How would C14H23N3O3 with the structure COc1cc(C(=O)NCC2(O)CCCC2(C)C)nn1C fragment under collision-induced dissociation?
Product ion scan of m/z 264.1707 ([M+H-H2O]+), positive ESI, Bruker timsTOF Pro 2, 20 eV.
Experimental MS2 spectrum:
strong (>30%): 139.051 168.077
medium (5-30%): 156.077 264.171
weak (<5%): 109.102
